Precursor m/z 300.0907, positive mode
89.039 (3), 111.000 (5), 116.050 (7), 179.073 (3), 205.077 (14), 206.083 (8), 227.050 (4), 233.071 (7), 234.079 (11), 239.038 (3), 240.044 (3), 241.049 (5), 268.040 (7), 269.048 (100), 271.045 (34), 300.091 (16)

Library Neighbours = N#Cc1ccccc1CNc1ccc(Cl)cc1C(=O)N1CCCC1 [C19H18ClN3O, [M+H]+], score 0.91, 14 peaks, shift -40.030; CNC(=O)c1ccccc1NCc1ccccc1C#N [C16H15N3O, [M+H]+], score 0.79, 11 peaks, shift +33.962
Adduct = [M+H]+
Formula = C16H14ClN3O
Precursor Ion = C16H15ClN3O+
Fragments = 269.048 C15H10ClN2O+, 206.083 C14H10N2+, 205.077 C14H9N2+
Neutral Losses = CH5N (methylamine) to 269.048
Rdbe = 11
Groups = amide; aniline nitrogen; nitrile; benzene ring; aryl chloride
Smiles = CNC(=O)c1cc(Cl)ccc1NCc1ccccc1C#N
Instrument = Bruker timsTOF Pro 2
Collision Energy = stepped 20/40/60 eV
Ccs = 166.9
